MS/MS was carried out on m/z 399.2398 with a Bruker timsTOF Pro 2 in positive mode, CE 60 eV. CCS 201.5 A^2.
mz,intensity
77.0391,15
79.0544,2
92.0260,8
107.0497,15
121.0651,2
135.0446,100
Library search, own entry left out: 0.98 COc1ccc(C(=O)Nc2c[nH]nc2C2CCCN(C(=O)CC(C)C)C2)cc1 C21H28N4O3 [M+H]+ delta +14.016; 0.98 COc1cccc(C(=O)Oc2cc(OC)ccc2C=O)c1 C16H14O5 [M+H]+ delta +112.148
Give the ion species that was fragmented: [M+H]+
Possible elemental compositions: C22H30N4O3 (+1.8 ppm), C12H31FN10O2S (-2.8 ppm), C12H28F2N10O3 (+2.8 ppm), C19H34ClF3N2O (+3.4 ppm), C19H40Cl2N2S (+9.0 ppm); 60 CHNOPSFCl formulas within 10 ppm
Q: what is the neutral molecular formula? C22H30N4O3
Give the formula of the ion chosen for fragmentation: C22H31N4O3+
Informative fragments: 135.0446 = methylenedioxybenzyl or methoxybenzoyl, 77.0391 = phenyl
Notes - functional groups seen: amide, methoxy, benzene ring, piperidine, pyrazole
Structure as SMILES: C1CCN(C(=O)CCC(C)C)CC1c1n[nH]cc1NC(=O)c1ccc(OC)cc1
Give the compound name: 4-methoxy-N-{3-[1-(4-methylpentanoyl)piperidin-3-yl]-1H-pyrazol-4-yl}benzamide
